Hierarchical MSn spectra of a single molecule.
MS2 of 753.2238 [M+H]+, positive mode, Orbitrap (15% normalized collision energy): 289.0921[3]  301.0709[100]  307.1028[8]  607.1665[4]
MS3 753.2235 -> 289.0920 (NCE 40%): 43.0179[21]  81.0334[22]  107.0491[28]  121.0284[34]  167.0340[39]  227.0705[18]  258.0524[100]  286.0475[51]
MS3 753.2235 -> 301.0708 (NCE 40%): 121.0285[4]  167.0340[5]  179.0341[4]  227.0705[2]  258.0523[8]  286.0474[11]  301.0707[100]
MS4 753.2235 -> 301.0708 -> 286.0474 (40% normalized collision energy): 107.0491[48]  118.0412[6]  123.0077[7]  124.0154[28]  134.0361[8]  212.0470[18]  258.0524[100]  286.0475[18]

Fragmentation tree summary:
C34H41O19+ -(C22H24O11)-> C12H17O8+
C34H41O19+ -(C18H28O13)-> C16H13O6+ -(CH3)-> C15H10O6+
FORMULA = C34H40O19
CLASS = Flavonoid glycosides
SMILES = c12cc(OC)cc(O)c1c(=O)c(OC1OC(COC(=O)CC(C)(O)CC(=O)O)C(OC3OC(C)C(O)C(O)C3O)C(O)C1O)c(-c1ccc(O)cc1)o2
